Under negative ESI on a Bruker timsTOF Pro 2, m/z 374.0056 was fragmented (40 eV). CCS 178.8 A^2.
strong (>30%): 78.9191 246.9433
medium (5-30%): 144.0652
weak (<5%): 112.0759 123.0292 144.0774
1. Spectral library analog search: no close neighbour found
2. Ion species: [M-H]-
3. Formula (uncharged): C14H18BrNO4S
4. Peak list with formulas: 144.0652 C6H10NO3-, 78.9191 Br-
5. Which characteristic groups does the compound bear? carboxylic acid, amide, morpholine, thiophene, aryl bromide
6. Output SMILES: O=C(O)CC1CN(C(=O)CCCc2ccc(Br)s2)CCO1
